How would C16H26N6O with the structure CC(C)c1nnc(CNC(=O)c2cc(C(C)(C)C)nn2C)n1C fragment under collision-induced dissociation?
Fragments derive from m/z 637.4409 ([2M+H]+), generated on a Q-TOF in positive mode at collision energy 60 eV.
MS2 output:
126.1025=0.03 C6H12N3+|138.1031=0.15 C7H12N3+|165.1029=0.21 C9H13N2O+|181.1087=0.03 C8H13N4O+|319.2243=1.00 C16H27N6O+
